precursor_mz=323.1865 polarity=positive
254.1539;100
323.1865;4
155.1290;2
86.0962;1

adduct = [M+H]+
neutral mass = 322.1794
candidate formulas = C11H23F5N4O (+0.1 ppm), C19H22N4O (-0.4 ppm), C16H23FN4O2 (-4.0 ppm), C16H28F2O2S (+4.4 ppm); 13 CHNOPSFCl formulas within 5 ppm
formula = C19H22N4O
rdbe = 11
smiles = CC(C)C(Cn1ccnn1)NC(=O)Cc1cccc2ccccc12
instrument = Orbitrap ID-X
collision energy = 15% (normalized)
